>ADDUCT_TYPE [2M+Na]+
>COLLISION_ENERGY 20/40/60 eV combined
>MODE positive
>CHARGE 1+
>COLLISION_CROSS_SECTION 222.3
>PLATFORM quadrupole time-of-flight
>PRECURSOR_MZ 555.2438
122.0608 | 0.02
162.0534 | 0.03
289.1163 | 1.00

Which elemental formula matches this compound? C13H18N2O4. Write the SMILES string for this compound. Cc1ccc(C(=O)N2CCOCC2CC(=O)O)n1C.
